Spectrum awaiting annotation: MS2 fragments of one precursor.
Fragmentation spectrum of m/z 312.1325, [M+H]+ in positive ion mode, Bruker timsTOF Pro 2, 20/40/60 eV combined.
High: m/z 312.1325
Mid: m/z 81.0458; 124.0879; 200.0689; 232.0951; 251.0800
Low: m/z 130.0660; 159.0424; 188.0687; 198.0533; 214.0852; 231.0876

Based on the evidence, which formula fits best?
C15H16F3N3O
Canonical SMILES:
N1(Cc2cc[nH]n2)CCOC(c2ccc(C(F)(F)F)cc2)C1
Can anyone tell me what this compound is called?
4-[(1H-pyrazol-3-yl)methyl]-2-[4-(trifluoromethyl)phenyl]morpholine
